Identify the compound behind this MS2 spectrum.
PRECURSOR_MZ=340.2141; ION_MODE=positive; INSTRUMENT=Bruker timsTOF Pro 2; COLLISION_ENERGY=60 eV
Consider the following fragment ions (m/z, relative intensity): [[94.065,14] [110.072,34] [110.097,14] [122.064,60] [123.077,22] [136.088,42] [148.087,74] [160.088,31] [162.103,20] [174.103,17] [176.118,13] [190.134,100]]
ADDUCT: [M+H]+
NEUTRAL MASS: 339.2059
PRECURSOR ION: C19H26N5O+
FRAGMENTS: 190.134 C11H16N3+, 160.088 C9H10N3+, 148.087 C8H10N3+, 136.088 C7H10N3+, 110.072 C5H8N3+
FORMULA: C19H25N5O
RDBE: 10
GROUPS: amide, pyrrolidine
SMILES: Cc1cc(C)c(C(=O)N2CC(c3nc(C4CC4)n[nH]3)C(C3CC3)C2)[nH]1
